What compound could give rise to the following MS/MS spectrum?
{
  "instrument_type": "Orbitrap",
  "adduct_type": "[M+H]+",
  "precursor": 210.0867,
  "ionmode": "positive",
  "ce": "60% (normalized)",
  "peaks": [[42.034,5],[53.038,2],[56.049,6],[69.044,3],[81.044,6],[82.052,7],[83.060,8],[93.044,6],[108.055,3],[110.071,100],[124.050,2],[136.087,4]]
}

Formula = C9H11N3O3
Smiles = Cn1ccc(N2CC(C(=O)O)CC2=O)n1
